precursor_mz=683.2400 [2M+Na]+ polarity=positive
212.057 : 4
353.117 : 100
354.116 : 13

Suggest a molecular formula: C15H18N6OS. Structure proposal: n1c(CCNC(=O)c2nc3nccc(C)n3n2)sc(C)c1CC. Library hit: N-[2-(4-ethyl-5-methyl-1,3-thiazol-2-yl)ethyl]-7-methyl-[1,2,4]triazolo[1,5-a]pyrimidine-2-carboxamide. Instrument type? Bruker timsTOF Pro 2. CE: 60 eV. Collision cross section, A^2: 272.6.
